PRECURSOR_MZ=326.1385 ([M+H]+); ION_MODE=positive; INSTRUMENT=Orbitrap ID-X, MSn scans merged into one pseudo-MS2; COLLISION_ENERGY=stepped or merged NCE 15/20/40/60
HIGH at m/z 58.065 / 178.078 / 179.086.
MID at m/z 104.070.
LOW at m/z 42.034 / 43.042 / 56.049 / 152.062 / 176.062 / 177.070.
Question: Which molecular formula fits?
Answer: C19H19NO4
Question: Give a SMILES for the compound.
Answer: CC(C(=O)O)N(C)C(=O)OCC1c2ccccc2-c2ccccc21
Question: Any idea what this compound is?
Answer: Fmoc-N-Me-Ala-OH
